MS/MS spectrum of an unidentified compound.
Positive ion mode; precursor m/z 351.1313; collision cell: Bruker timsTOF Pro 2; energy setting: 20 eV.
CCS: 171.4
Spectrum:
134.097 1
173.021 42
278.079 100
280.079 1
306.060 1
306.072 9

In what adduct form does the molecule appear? [M+H]+. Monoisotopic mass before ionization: 350.1242. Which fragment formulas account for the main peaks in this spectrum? 306.072 C16H11F3NO2+; 278.079 C15H11F3NO+; 173.021 C8H4F3O+. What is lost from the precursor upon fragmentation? C2H7N (dimethylamine or ethylamine) to 306.072. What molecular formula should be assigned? C18H17F3N2O2. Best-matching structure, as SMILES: CN(C)C(=O)C(NC(=O)c1ccccc1C(F)(F)F)c1ccccc1.
